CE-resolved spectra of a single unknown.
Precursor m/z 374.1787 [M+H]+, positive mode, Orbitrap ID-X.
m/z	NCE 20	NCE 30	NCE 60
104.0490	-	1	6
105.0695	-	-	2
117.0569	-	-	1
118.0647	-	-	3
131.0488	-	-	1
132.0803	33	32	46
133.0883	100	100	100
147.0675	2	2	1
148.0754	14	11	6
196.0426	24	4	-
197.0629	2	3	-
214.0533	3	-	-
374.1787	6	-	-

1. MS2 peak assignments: 196.0426 C9H10NO2S+, 133.0883 C9H11N+, 132.0803 C9H10N+
2. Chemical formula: C21H27NO3S
3. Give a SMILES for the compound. CCOc1cc(C)c(C(C)C)cc1S(=O)(=O)N1CCCc2ccccc21
